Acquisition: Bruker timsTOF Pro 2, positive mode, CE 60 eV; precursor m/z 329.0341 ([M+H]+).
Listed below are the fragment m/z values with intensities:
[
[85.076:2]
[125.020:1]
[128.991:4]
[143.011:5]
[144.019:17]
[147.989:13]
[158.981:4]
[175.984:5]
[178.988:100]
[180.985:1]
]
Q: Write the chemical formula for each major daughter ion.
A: 178.988 C7H3ClF3+; 158.981 C7H2ClF2+; 144.019 C7H3F3+; 143.011 C7H2F3+
Q: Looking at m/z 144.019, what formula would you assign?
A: C7H3F3+
Q: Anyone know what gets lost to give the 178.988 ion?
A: C4H10N2O2S
Q: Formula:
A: C11H12ClF3N2O2S
Q: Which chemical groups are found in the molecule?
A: primary amine; sulfonamide; benzene ring; pyrrolidine; trifluoromethyl; aryl chloride
Q: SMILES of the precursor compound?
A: NC1CCN(S(=O)(=O)c2ccc(Cl)cc2C(F)(F)F)C1
